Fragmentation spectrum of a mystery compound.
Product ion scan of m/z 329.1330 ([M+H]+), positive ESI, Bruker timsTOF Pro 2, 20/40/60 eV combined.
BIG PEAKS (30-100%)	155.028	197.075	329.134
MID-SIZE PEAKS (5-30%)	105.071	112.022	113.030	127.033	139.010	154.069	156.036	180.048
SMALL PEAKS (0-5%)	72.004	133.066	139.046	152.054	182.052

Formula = C18H20N2O2S
Smiles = n1c(CC2CC2)sc(C(=O)NC2CCOc3ccccc32)c1C
Name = 2-(cyclopropylmethyl)-N-(3,4-dihydro-2H-1-benzopyran-4-yl)-4-methyl-1,3-thiazole-5-carboxamide
